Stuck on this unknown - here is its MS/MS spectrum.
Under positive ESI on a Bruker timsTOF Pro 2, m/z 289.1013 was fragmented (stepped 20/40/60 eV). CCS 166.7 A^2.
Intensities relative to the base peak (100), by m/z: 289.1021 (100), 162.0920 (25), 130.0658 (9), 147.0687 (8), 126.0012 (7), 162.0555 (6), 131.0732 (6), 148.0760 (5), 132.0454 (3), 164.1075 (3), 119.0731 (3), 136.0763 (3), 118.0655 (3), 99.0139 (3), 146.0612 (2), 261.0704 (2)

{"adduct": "[M+H]+", "formula": "C15H16N2O2S", "smiles": "C1CCN(C(=O)c2scnc2C)c2ccc(OC)cc21", "name": "6-methoxy-1-(4-methyl-1,3-thiazole-5-carbonyl)-1,2,3,4-tetrahydroquinoline"}
